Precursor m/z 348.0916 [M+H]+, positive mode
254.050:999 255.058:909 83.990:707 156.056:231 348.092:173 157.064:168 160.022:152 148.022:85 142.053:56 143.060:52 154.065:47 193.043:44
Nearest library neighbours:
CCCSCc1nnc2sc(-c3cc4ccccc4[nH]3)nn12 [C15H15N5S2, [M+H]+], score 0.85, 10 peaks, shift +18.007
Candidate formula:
C18H13N5OS
Interpreted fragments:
254.050 C12H8N5S+
Anyone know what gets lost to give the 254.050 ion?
C6H6O
Assigned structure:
c1ccc(OCc2nnc3sc(-c4cc5ccccc5[nH]4)nn23)cc1
MS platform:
Orbitrap ID-X
Energy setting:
NCE 30
